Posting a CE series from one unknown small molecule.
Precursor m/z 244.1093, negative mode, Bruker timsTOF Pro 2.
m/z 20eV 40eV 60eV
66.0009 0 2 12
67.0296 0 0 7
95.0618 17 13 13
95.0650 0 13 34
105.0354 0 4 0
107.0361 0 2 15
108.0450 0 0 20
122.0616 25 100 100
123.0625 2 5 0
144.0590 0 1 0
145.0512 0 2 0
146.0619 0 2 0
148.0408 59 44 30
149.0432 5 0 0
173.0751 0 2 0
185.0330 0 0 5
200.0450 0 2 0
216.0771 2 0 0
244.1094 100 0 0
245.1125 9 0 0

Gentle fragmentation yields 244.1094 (C13H14N3O2-) as the main ion, while stronger fragmentation makes 122.0616 (C7H8NO-) the main ion.
Precursor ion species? [M-H]-. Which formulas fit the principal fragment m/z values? 148.0408 C8H6NO2-; 122.0616 C7H8NO-; 108.0450 C6H6NO-; 107.0361 C6H5NO-; 95.0618 C5H7N2-. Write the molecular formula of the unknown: C13H15N3O2. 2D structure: CCn1cc(C(=O)Nc2ccc(C)c(O)c2)cn1. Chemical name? 1-ethyl-N-(3-hydroxy-4-methylphenyl)-1H-pyrazole-4-carboxamide.
